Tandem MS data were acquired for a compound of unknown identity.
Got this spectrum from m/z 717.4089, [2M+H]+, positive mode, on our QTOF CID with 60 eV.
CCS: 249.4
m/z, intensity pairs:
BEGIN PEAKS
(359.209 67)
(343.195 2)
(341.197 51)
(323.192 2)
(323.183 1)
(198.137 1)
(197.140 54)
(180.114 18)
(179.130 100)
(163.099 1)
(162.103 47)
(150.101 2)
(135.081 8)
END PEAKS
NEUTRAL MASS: 358.2005
PRECURSOR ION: C38H53N8O6+
FRAGMENTS: 359.209 C19H27N4O3+, 341.197 C19H25N4O2+, 197.140 C9H17N4O+, 179.130 C9H15N4+, 162.103 C9H12N3+
FORMULA: C19H26N4O3
RDBE: 9
GROUPS: amide; alcohol; methoxy; benzene ring
SMILES: COc1cc(CC(=O)NCC2CC(c3nncn3C)CC2O)ccc1C
